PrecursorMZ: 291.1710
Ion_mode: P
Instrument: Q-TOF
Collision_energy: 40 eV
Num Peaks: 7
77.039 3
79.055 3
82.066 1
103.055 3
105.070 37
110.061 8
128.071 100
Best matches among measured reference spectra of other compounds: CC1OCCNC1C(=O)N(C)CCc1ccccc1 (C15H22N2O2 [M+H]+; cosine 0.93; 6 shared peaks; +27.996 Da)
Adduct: [M+H]+
Mass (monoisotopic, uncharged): 290.1630
What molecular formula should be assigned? C16H22N2O3
Structure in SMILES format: CC(c1ccccc1)N(C)C(=O)CN1CCC(C(=O)O)C1
